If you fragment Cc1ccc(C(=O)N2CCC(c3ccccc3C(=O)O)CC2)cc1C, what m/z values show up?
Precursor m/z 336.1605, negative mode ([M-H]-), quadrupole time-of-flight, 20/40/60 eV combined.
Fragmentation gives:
m/z:
105.0715,158.0978,172.0771,174.0927,186.0922,290.1554,292.1710,336.1606
relative abundance:
7,7,14,20,11,30,72,100
